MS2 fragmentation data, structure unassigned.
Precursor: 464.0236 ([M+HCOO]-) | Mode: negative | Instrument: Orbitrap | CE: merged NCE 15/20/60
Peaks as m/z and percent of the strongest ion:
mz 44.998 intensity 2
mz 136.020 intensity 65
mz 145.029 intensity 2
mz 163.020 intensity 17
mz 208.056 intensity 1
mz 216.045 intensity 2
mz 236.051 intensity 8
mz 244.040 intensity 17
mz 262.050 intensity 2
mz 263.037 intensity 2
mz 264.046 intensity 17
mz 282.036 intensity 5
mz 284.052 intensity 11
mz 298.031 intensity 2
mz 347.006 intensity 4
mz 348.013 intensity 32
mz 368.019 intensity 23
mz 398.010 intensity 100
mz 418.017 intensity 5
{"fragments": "418.017 C17H9F5NO4S-, 284.052 C16H8F2NO2-, 282.036 C16H6F2NO2-, 163.020 C9H4FO2-, 136.020 C7H3FNO-", "neutral_losses": "CH2O2 (formic acid from the adduct) to 418.017", "formula": "C17H10F5NO4S", "class": "Ethers", "groups": "sulfone, alcohol, nitrile, benzene ring, aryl fluoride", "name": "(Rac)-PT2399", "smiles": "N#Cc1cc(F)cc(Oc2ccc(S(=O)(=O)C(F)F)c3c2CC(F)(F)C3O)c1"}
